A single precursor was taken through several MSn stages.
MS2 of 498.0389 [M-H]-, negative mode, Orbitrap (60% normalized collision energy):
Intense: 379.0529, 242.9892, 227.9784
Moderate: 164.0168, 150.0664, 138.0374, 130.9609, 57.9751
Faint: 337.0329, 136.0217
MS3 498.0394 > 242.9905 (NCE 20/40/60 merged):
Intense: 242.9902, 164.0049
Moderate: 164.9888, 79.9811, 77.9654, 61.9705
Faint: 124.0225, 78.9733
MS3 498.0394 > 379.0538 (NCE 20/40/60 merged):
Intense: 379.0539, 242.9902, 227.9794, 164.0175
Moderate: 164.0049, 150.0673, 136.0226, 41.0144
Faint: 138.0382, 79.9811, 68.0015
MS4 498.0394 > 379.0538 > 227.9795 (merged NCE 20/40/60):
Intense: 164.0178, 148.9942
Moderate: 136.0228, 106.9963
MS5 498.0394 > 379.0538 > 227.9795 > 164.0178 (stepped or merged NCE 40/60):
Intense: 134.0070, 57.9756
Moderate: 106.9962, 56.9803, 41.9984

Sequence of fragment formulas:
C18H20N5O4S4- -(C10H13N3OS2)-> C8H7N2O3S2-
Formula	C18H21N5O4S4
Smiles	CCSc1nnc(NC(=O)C2CCN(S(=O)(=O)c3ccc4c(c3)sc(=O)n4C)CC2)s1
